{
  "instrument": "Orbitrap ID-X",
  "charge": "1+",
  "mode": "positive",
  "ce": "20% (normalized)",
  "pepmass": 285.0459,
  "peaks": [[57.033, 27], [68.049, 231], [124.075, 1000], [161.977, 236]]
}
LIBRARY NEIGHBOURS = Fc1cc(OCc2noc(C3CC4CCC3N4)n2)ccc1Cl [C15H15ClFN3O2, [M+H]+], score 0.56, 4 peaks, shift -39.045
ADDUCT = [M+H]+
FORMULA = C12H13ClN2O2S
RDBE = 7
SMILES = CCc1onc(C)c1C[S+]([O-])c1ncccc1Cl
